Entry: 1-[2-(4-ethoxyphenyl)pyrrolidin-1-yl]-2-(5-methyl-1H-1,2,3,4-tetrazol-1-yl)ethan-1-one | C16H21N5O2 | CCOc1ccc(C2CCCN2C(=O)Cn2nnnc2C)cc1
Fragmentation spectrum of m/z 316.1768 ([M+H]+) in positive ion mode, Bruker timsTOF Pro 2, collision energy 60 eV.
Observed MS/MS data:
(70.065 | 0.23) C4H8N+
(77.038 | 0.25) C6H5+
(91.054 | 0.33) C7H7+
(107.049 | 1.00) C7H7O+
(127.055 | 0.10) C10H7+
(131.050 | 0.11) C9H7O+
(132.057 | 0.18)
(147.080 | 0.12) C10H11O+
Collision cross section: 181.1
